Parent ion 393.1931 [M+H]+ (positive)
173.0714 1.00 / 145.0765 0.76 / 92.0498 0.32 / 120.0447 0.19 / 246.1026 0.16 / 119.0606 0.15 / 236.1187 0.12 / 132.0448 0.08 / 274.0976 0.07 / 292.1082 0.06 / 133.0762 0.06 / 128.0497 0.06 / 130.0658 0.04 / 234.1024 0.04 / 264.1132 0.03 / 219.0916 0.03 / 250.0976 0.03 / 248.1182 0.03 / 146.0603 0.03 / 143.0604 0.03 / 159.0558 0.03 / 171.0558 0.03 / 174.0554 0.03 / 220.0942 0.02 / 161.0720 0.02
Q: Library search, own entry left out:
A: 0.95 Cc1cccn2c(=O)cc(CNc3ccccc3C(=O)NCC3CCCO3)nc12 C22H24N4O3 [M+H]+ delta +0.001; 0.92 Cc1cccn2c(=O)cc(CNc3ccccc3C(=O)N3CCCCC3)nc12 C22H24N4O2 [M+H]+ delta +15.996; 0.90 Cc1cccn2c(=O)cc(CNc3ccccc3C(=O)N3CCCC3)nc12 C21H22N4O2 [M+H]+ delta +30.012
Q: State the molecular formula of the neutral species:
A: C22H24N4O3
Q: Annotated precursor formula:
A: C22H25N4O3+
Q: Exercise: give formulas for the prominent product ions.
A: 246.1026 C16H12N3+, 173.0714 C10H9N2O+, 145.0765 C9H9N2+, 120.0447 C7H6NO+, 92.0498 C6H6N+
Q: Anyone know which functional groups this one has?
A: amide; aniline nitrogen; benzene ring; pyridine; pyrimidine
Q: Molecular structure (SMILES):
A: Cc1ccc2nc(CNc3ccccc3C(=O)NCC3CCCO3)cc(=O)n2c1
Q: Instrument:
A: Bruker timsTOF Pro 2
Q: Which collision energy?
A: 60 eV
Q: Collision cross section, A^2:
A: 198.9
